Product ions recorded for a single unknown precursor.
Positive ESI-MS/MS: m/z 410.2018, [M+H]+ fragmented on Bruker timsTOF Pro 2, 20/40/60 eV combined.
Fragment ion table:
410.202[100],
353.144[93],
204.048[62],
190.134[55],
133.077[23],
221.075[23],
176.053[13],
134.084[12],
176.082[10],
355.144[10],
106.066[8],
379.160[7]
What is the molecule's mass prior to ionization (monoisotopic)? 409.1936
Elemental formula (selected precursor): C22H28N5OS+
Exercise: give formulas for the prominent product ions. 353.144 C19H21N4OS+, 204.048 C11H10NOS+, 190.134 C11H16N3+
Peak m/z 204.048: C11H10NOS+
Fragment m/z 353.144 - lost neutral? C3H7N
Based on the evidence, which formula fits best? C22H27N5OS
rdbe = 12
Present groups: amide; tertiary amine; aniline nitrogen; pyridine; piperazine; thiophene
Report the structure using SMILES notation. Cc1cc(C)c2c(C)c(C(=O)NCc3ccc(N4CCN(C)CC4)nc3)sc2n1
